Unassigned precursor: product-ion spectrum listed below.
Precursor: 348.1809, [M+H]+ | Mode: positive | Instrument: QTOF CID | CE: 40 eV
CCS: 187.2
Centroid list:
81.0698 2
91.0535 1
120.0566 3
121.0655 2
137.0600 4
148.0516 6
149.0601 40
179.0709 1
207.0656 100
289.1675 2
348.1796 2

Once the [M+H]+ adduct is accounted for, M = 348.1809 - 1.0073 = 347.1736 Da.
Candidates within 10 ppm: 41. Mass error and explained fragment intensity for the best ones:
C12H25N7O3S -1.0 ppm, 96%
C19H25NO5 +1.0 ppm, 100%
C17H27F2NO2S +1.6 ppm, 100%
C20H21N5O -2.8 ppm, 71%
C10H24F3N7OS +6.1 ppm, 94%
Tie-break: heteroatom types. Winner C19H25NO5 (+1.0 ppm, RDBE 8); runner-up C17H27F2NO2S needs more element kinds.
Fragment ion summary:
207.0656 C11H11O4+, loss of C8H15NO
149.0601 C9H9O2+, loss of C10H17NO3
148.0516 C9H8O2+, loss of C10H18NO3
137.0600 C8H9O2+, loss of C11H17NO3
120.0566 C8H8O+, loss of C11H18NO4
Which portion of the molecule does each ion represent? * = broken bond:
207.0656 *C(=O)c1cc(C)c(OCC(=O)O)c(C)c1
149.0601 *Oc1c(C)cc(C(*)=O)cc1C
148.0516 *Oc1c(C)cc(C(*)=O)cc1C
120.0566 *Oc1c(C)cc(*)cc1C
Assigned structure Cc1cc(C(=O)N2CCOC3CCCCC32)cc(C)c1OCC(=O)O; molecular formula C19H25NO5.
